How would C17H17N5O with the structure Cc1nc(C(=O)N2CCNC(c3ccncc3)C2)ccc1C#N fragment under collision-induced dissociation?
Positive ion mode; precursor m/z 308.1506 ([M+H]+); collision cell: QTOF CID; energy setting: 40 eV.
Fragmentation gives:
[80.050,47] [C5H6N+] [106.066,18] [C7H8N+] [117.046,100] [C7H5N2+] [121.077,19] [C7H9N2+] [144.057,97] [C8H6N3+] [145.040,27] [C8H5N2O+] [147.093,22] [C9H11N2+] [188.083,55] [C10H10N3O+]
Ion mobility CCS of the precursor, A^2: 179.7
